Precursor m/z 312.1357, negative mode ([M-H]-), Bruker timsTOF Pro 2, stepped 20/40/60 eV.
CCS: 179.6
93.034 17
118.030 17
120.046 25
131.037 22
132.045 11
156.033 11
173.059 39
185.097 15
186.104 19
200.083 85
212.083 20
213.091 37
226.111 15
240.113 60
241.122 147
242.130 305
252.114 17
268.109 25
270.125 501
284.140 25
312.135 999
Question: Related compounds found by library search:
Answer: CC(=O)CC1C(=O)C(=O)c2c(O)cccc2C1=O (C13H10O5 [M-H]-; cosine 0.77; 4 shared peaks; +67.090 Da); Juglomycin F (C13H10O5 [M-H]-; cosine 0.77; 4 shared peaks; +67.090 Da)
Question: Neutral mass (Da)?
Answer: 313.1426
Question: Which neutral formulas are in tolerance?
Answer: C17H19N3O3 (+1.1 ppm), C11H25Cl2N5O (-2.0 ppm), C8H24N7O2PS (-6.4 ppm), C17H22ClF2N (+6.7 ppm); 35 CHNOPSFCl formulas within 10 ppm
Question: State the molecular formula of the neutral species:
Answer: C17H19N3O3
Question: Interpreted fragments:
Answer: 270.125 C15H16N3O2-; 242.130 C14H16N3O-; 240.113 C14H14N3O-; 200.083 C11H10N3O-
Question: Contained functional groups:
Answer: amide, benzene ring, pyrazole
Question: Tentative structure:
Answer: CC(=O)Nc1[nH]nc(C2CCCC2)c1-c1ccc2c(c1)OCO2
